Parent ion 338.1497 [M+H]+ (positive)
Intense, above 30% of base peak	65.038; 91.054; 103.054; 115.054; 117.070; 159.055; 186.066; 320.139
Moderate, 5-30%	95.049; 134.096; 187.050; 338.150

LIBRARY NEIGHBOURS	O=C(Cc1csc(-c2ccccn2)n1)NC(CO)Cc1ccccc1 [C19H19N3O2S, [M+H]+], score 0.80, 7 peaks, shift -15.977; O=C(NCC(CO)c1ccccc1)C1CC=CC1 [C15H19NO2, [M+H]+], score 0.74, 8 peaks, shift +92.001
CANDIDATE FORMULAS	C19H19N3O3 (-0.6 ppm), C11H23N5O5S (+1.3 ppm), C19H22ClF2N (+4.6 ppm); 24 CHNOPSFCl formulas within 5 ppm
FORMULA	C19H19N3O3
FRAGMENTS	320.139 C19H18N3O2+, 186.066 C10H8N3O+, 159.055 C9H7N2O+, 134.096 C9H12N+, 117.070 C9H9+, 115.054 C9H7+, 103.054 C8H7+, 91.054 C7H7+
SMILES	c1cccc(CC(CO)NC(=O)Cc2n[nH]c(=O)c3ccccc23)c1
INSTRUMENT	Orbitrap ID-X, MSn scans merged into one pseudo-MS2
COLLISION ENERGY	merged NCE 20/30/40/60
